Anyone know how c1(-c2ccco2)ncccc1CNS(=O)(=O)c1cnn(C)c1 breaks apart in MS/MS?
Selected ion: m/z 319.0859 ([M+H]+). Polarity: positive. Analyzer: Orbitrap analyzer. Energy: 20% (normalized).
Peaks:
130.0650 54
158.0600 336
180.9843 40
319.0857 999
